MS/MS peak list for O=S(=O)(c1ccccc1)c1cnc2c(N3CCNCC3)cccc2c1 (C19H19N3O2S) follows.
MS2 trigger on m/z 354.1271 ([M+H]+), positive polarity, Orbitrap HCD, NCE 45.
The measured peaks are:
68.050 2
70.065 6
158.084 7
169.077 4
170.084 29
186.079 3
202.074 5
296.063 6
297.070 3
309.070 3
311.086 100
354.128 4
